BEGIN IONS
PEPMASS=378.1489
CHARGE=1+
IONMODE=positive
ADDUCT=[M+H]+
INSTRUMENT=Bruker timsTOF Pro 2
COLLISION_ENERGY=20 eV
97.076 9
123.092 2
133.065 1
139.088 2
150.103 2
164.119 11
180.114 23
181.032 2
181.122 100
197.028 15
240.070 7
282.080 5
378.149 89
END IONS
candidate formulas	C18H23N3O4S (+1.8 ppm), C15H24F5NO2S (-8.4 ppm), C14H27Cl2F2N3O2 (-8.5 ppm), C17H22F3NO5 (-9.0 ppm); 99 CHNOPSFCl formulas within 10 ppm
formula	C18H23N3O4S
fragments	282.080 C13H16NO4S+; 240.070 C11H14NO3S+; 197.028 C9H9O3S+; 180.114 C9H14N3O+; 164.119 C9H14N3+; 97.076 C5H9N2+
smiles	CCn1cc(C2CN(S(=O)(=O)c3ccc4c(c3)CC(C)O4)CCO2)cn1
name	2-(1-ethyl-1H-pyrazol-4-yl)-4-[(2-methyl-2,3-dihydro-1-benzofuran-5-yl)sulfonyl]morpholine
